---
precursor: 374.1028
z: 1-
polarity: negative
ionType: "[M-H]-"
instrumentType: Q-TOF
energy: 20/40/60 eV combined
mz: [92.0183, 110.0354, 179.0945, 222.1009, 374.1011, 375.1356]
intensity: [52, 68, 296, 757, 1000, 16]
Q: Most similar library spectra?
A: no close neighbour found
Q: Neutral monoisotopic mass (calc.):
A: 375.1098
Q: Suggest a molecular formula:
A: C17H18ClN5O3
Q: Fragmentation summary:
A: 179.0945 C8H11N4O-, 110.0354 C4H4N3O-
Q: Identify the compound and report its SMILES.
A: NC(=O)c1cc(C(=O)NC2CCN(C(=O)Cc3ccc(Cl)cc3)C2)n[nH]1
